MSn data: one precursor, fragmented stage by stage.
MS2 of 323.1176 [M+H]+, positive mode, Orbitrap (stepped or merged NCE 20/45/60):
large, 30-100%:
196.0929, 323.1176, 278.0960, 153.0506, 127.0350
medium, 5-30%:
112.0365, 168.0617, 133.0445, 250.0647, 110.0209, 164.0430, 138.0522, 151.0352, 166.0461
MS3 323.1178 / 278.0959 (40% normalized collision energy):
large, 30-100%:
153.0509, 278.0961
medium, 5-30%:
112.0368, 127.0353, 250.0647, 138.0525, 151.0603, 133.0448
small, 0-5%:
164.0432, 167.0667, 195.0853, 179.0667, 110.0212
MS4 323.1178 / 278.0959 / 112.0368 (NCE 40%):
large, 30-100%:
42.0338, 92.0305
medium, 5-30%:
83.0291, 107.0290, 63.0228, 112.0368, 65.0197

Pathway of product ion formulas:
C14H16F5N2O+, minus CH3NO gives C13H13F5N+, minus C10H8F2 gives C3H5F3N+
formula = C14H15F5N2O
smiles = NC1CCC(c2cccc(F)c2F)CN(CC(F)(F)F)C1=O
